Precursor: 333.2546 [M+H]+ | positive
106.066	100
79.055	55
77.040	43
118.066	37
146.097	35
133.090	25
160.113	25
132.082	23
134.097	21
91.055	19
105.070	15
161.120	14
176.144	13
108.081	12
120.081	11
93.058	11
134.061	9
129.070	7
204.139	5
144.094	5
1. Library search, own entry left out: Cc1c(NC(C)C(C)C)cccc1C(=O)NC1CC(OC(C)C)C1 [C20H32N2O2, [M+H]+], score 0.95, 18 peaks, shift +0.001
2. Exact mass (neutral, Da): 332.2464
3. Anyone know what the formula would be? C20H32N2O2
4. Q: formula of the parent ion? C20H33N2O2+
5. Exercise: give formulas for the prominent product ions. 106.066 C7H8N+; 79.055 C6H7+; 77.040 C6H5+
6. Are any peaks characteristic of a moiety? 77.040 = phenyl
7. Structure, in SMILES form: Cc1c(NC(C)C(C)C)cccc1C(=O)NC(C)C1CCCOC1
8. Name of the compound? 2-methyl-3-[(3-methylbutan-2-yl)amino]-N-[1-(oxan-3-yl)ethyl]benzamide
9. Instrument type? Bruker timsTOF Pro 2
10. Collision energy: 60 eV
11. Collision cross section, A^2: 189.3
